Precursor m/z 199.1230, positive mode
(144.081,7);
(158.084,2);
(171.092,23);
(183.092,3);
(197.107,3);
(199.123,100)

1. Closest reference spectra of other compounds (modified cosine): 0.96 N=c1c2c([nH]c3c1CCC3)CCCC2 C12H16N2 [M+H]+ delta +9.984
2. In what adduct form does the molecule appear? [M+H]+
3. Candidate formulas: C13H14N2 (+0.1 ppm)
4. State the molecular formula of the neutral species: C13H14N2
5. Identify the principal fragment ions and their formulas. 171.092 C11H11N2+
6. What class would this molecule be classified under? Quinolines and derivatives / Benzoquinolines
7. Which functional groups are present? benzene ring; pyridine
8. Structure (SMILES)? Nc1c2c(nc3ccccc13)CCCC2
9. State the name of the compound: Tacrine
10. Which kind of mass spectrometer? Orbitrap ID-X
11. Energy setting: merged NCE 15/20/60
